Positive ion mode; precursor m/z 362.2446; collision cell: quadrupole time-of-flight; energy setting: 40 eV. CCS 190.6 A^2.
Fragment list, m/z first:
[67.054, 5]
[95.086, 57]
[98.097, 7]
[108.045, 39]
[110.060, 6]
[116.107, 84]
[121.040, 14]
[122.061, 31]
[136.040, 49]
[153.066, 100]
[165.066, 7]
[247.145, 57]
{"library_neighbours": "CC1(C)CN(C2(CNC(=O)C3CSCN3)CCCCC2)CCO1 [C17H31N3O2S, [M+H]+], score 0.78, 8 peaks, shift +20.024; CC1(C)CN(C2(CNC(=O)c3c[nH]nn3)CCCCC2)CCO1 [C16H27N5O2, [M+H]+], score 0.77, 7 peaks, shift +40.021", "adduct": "[M+H]+", "candidate_formulas": "C13H31N9OS (+0.3 ppm), C17H32FN3O4 (-1.0 ppm), C20H31N3O3 (+2.2 ppm), C18H33F2N3S (+2.8 ppm), C17H35N3O3S (-7.2 ppm); 21 CHNOPSFCl formulas within 10 ppm", "formula": "C20H31N3O3", "fragments": "247.145 C14H19N2O2+, 153.066 C7H9N2O2+, 116.107 C6H14NO+", "rdbe": "7", "smiles": "c1(=O)cccc(C(=O)NCC2(N3CCOC(C)(C)C3)CCCCC2)n1C"}
